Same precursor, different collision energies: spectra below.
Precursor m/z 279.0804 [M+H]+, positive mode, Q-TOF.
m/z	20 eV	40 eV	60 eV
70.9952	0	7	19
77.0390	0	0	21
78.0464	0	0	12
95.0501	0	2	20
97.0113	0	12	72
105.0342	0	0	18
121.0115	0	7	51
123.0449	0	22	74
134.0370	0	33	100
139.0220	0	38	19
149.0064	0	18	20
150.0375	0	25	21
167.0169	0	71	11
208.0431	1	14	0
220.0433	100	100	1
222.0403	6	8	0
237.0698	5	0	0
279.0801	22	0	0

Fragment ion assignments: 220.0433 C11H10NO2S+, 208.0431 C10H10NO2S+, 150.0375 C8H8NS+, 97.0113 C5H5S+, 95.0501 C6H7O+, 77.0390 C6H5+. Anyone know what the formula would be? C13H14N2O3S. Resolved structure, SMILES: CC(=O)NCCc1nc(-c2ccc(O)cc2O)cs1. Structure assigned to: N-{2-[4-(2,4-dihydroxyphenyl)-1,3-thiazol-2-yl]ethyl}acetamide.
